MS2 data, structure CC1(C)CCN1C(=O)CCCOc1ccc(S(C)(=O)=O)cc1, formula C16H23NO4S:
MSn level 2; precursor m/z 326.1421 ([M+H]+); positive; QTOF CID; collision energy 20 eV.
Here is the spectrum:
86.061 | 47 C4H8NO+
98.061 | 24 C5H8NO+
125.097 | 40 C8H13O+
154.123 | 45 C9H16NO+
162.068 | 34 C10H10O2+
173.028 | 99 C7H9O3S+
241.053 | 999 C11H13O4S+
258.080 | 49 C11H16NO4S+
270.080 | 146 C12H16NO4S+
326.143 | 192 C16H24NO4S+
